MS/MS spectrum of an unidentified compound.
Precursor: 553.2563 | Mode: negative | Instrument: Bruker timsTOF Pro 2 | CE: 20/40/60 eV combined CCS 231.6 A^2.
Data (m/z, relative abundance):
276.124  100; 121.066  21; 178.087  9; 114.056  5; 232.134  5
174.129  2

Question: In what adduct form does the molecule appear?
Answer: [2M-H]-
Question: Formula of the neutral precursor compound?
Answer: C15H19NO4
Question: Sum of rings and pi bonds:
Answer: 7
Question: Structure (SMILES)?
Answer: Cc1cccc(C)c1OCC(=O)N1CCC(C(=O)O)C1
